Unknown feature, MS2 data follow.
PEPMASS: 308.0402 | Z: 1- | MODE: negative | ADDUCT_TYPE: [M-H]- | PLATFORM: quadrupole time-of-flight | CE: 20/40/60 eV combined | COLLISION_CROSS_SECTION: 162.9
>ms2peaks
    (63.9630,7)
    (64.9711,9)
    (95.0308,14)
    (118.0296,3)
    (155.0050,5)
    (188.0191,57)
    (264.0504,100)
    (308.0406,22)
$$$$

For [M-H]- the neutral molecule weighs 308.0402 + 1.0073 = 309.0475.
Neutral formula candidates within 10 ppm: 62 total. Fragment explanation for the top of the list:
C14H12FNO4S +1.2 ppm, 100%
C11H13F2NO5S -2.5 ppm, 100%
C9H13ClFN5O2S +4.0 ppm, 100%
C8H13FN5O3PS +4.5 ppm, 100%
Spectrum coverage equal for C14H12FNO4S and C11H13F2NO5S. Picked C14H12FNO4S, +1.2 ppm, RDBE 9.
Assign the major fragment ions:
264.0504 C13H11FNO2S-, loss of carbon dioxide (CO2)
188.0191 C7H7FNO2S-, loss of C7H4O2
155.0050 C6H5NO2S-, loss of C8H6FO2
95.0308 C6H4F-, loss of C8H7NO4S
64.9711 HO2S-, loss of C14H10FNO2
63.9630 O2S-, loss of C14H11FNO2
Proposed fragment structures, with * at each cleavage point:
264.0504 *c1cccc(S(=O)(=O)NCc2ccccc2F)c1
188.0191 *S(=O)(=O)NCc1ccccc1F
155.0050 *NS(=O)(=O)c1cccc(*)c1
95.0308 *c1ccccc1F
Compound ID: 3-{[(2-fluorophenyl)methyl]sulfamoyl}benzoic acid; molecular formula C14H12FNO4S; SMILES O=C(O)c1cccc(S(=O)(=O)NCc2ccccc2F)c1
